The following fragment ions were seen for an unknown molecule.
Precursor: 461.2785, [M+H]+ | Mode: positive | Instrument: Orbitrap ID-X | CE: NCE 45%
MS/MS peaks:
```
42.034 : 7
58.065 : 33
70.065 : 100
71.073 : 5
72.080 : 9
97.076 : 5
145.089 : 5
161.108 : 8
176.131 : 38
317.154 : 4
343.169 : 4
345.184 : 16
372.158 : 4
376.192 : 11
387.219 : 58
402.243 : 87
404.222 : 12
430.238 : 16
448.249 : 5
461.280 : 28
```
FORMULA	C25H32N8O
SMILES	n1c(C(=O)NC)c2c(n1C)-c1nc(Nc3ccc(N4CCN(C)CC4)cc3)ncc1CC2(C)C
NAME	Milciclib
